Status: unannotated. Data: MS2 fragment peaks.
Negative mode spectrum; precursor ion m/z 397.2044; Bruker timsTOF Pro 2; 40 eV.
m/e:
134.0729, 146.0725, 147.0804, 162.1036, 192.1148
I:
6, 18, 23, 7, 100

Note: [M-H]- assumed; M = 397.2044 + 1.0073 = 398.2117 Da.
Accurate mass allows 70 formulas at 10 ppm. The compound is C22H27FN4O2 (-0.3 ppm, 11 rings plus double bonds).
Top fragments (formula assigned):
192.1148 C10H14N3O-, loss of C12H12FNO
162.1036 C9H12N3-, loss of C13H14FNO2
146.0725 C8H8N3-, loss of C14H18FNO2
134.0729 C7H8N3-, loss of C15H18FNO2
Suggested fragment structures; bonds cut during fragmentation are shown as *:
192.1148 *Nc1ccc(N2CCOCC2)nc1C
Hence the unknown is Cc1nc(N2CCOCC2)ccc1NC(=O)NC1(c2ccc(F)cc2)CCCC1, corresponding to C22H27FN4O2.
